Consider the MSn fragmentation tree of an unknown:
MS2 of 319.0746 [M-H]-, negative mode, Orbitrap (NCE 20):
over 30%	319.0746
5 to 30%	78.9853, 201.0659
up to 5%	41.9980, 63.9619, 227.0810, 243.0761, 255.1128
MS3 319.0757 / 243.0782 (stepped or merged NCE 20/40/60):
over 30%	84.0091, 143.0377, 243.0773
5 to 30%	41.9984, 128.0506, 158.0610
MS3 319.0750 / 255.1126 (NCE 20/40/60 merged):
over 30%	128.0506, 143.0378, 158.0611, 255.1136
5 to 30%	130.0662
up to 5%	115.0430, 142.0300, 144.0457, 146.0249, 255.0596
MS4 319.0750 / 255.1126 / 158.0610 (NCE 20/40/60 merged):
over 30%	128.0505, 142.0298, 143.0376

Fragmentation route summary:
C15H15N2O4S-, minus O2S gives C15H15N2O2-, minus C5H7NO gives C10H8NO-
FORMULA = C15H16N2O4S
SMILES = COc1ccc2nccc(C(=O)NC3CCS(=O)(=O)C3)c2c1
